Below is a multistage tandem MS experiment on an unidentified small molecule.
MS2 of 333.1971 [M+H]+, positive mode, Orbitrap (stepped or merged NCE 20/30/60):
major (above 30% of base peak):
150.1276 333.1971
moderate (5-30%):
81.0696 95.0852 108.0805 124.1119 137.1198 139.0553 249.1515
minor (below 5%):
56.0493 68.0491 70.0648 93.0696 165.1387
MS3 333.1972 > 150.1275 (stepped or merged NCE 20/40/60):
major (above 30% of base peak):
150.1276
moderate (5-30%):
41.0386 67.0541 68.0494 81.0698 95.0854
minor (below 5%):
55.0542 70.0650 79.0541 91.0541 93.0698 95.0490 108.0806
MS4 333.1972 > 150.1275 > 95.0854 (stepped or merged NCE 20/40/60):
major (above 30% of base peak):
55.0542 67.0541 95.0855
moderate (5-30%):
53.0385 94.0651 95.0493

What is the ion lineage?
C19H26FN2O2+ -(C9H10FNO2)-> C10H16N+ -(C3H5N)-> C7H11+
1. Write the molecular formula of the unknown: C19H25FN2O2
2. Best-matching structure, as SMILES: CC(Oc1ccccc1F)C(=O)N1CC(N2CC3CCCC3C2)C1
